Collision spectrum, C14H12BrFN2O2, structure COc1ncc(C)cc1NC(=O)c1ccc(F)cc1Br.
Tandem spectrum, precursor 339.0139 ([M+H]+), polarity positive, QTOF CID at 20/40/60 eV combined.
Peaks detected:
Big peaks (30-100%)	200.935; 339.015; 172.940
Mid-size peaks (5-30%)	94.022
Small peaks (0-5%)	323.991; 245.073
Collision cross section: 168.9
